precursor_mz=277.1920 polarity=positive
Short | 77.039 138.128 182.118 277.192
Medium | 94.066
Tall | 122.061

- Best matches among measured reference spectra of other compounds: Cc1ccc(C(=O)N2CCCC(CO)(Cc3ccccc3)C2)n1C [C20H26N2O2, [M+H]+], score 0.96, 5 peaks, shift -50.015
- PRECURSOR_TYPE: [M+H]+
- Give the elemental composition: C16H24N2O2
- Interpreted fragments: 122.061 C7H8NO+; 94.066 C6H8N+
- Substructures: amide; piperidine
- Canonical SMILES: Cc1ccc(C(=O)N2CCC(C3CCCO3)CC2)n1C
- Which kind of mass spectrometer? Bruker timsTOF Pro 2
- Energy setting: stepped 20/40/60 eV
- CCS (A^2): 167.7
